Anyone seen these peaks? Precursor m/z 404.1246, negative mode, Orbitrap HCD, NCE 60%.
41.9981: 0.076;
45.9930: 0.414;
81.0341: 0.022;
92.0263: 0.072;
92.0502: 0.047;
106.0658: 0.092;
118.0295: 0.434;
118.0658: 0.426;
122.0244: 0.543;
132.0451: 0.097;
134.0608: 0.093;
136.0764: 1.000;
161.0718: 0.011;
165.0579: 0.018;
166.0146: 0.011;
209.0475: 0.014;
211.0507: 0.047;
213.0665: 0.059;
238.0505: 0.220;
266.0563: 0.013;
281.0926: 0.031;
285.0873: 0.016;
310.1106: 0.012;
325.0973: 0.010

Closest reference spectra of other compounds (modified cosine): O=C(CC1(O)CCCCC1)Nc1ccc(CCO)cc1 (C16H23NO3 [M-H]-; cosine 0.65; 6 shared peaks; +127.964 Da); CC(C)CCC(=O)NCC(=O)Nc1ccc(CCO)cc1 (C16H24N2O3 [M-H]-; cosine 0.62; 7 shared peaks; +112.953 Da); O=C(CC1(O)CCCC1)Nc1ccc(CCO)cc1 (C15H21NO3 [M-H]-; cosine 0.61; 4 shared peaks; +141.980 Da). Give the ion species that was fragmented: [M-H]-. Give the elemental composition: C22H19N3O5. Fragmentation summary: 136.0764 C8H10NO-; 122.0244 C6H4NO2-; 118.0658 C8H8N-; 118.0295 C7H4NO-; 45.9930 NO2-. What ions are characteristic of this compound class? 41.9981 = cyanate. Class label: Anilides. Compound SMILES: O=C(Nc1ccccc1C(=O)Nc1ccc(CCO)cc1)c1ccc([N+](=O)[O-])cc1.
